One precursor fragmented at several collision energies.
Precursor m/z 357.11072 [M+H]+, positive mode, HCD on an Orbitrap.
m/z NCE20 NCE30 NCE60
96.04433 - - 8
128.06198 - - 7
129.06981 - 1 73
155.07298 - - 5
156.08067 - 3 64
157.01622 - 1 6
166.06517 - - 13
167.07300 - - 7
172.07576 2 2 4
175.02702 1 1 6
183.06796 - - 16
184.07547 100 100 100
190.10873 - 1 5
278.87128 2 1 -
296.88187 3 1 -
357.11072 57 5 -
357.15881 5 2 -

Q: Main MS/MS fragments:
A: 184.07547 C12H10NO+, 166.06517 C12H8N+, 156.08067 C11H10N+
Q: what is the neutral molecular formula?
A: C18H17ClN4O2
Q: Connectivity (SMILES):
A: CCn1cc(Cl)c(C(=O)NCc2cccnc2Oc2ccccc2)n1
Q: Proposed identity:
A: 4-CHLORO-1-ETHYL-N-[(2-PHENOXYPYRIDIN-3-YL)METHYL]-1H-PYRAZOLE-3-CARBOXAMIDE
